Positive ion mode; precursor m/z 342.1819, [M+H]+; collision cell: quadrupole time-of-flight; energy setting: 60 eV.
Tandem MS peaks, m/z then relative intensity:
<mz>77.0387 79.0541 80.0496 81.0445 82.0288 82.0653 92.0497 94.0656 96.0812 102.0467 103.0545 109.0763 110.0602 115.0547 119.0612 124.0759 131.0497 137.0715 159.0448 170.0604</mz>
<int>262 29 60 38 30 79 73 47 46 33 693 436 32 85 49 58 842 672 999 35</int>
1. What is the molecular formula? C19H23N3O3
2. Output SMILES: CN(C)Cc1c(C(=O)N2CCCC3C(=O)NCC32)oc2ccccc12
